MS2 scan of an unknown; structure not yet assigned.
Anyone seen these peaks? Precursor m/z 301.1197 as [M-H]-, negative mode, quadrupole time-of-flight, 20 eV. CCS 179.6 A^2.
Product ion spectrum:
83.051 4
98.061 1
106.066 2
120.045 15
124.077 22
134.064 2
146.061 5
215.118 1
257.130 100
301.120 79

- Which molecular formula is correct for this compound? C16H18N2O4
- Inferred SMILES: Cc1noc(C)c1CCCNC(=O)c1cccc(C(=O)O)c1
